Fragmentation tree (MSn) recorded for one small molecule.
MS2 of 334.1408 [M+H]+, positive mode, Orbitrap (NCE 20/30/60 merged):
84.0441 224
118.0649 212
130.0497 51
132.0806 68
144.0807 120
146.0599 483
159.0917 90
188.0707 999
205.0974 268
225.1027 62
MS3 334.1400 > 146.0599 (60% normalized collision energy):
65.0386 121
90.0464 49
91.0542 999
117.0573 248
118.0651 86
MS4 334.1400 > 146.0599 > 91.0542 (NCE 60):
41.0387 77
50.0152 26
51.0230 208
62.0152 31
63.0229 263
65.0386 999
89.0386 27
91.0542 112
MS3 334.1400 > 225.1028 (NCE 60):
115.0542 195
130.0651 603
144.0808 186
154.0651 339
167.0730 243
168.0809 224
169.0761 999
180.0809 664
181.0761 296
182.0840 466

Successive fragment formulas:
C16H20N3O5+ -(C2H7NO4)-> C14H13N2O+
Formula: C16H19N3O5
Smiles: NC(CCC(=O)NC(Cc1c[nH]c2ccccc12)C(=O)O)C(=O)O
Name: Bestim
